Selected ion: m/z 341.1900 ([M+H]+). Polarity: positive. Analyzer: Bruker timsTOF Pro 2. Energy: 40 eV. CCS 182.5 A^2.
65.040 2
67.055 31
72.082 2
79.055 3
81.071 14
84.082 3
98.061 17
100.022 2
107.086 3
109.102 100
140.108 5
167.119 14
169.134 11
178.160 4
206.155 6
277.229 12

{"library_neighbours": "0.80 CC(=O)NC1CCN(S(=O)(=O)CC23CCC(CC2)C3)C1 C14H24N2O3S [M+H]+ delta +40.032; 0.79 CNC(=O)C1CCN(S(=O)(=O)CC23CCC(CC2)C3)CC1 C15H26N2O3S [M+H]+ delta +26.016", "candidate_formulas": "C17H28N2O3S (+1.9 ppm), C15H30F2N2S2 (+2.6 ppm), C12H29ClN6OS (+4.5 ppm), C9H25ClN10O2 (-6.8 ppm); 41 CHNOPSFCl formulas within 10 ppm", "formula": "C17H28N2O3S", "fragments": "167.119 C9H15N2O+, 109.102 C8H13+, 98.061 C5H8NO+, 81.071 C6H9+, 67.055 C5H7+", "smiles": "O=C(C1CCN(S(=O)(=O)CC23CCC(CC2)C3)C1)N1CCCC1"}
